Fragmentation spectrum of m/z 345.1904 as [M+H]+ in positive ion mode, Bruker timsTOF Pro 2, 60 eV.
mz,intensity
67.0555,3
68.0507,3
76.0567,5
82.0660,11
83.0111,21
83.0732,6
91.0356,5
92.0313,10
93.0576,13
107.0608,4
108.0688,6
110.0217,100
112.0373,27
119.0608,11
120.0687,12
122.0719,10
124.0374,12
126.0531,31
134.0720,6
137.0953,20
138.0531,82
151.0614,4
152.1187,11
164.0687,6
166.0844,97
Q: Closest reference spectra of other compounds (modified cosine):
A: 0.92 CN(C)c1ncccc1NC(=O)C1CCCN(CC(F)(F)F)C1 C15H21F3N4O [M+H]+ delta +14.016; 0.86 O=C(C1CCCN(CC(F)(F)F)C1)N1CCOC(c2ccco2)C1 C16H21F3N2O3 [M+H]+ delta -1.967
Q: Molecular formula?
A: C16H23F3N4O
Q: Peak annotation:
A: 166.0844 C7H11F3N+, 138.0531 C5H7F3N+, 126.0531 C4H7F3N+, 112.0373 C3H5F3N+, 110.0217 C3H3F3N+
Q: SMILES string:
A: CN(C)c1ncccc1N(C)C(=O)C1CCCN(CC(F)(F)F)C1
